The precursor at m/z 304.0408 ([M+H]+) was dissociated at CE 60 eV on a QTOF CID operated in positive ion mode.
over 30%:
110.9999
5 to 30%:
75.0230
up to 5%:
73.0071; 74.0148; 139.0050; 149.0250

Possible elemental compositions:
C12H14ClNO4S (+1.0 ppm), C10H13N3O4S2 (-4.0 ppm), C8H12F2NO7P (+5.2 ppm), C11H11FNO6P (+9.0 ppm); 63 CHNOPSFCl formulas within 10 ppm
Composition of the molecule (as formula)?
C12H14ClNO4S
Determine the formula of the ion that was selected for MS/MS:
C12H15ClNO4S+
Best-matching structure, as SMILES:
O=C(O)CN(CC1CC1)S(=O)(=O)c1cccc(Cl)c1
